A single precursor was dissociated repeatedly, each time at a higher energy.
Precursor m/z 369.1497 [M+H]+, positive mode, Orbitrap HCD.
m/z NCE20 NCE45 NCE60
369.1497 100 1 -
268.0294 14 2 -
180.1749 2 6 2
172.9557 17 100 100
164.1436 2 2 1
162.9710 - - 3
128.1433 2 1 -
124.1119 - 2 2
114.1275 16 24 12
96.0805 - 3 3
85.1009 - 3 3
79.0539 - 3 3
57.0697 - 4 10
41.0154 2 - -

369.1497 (C19H27Cl2N2O+) rules the low-energy spectrum, and 172.9557 (C7H3Cl2O+) rules the high-energy one.
1. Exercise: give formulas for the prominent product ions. 268.0294 C13H12Cl2NO+, 172.9557 C7H3Cl2O+, 114.1275 C7H16N+, 57.0697 C4H9+
2. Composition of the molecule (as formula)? C19H26Cl2N2O
3. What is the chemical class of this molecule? Benzene and substituted derivatives / Benzoic acids and derivatives
4. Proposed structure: CC(C)(C)CCN1CC2C(CNC(=O)c3cc(Cl)cc(Cl)c3)C2C1
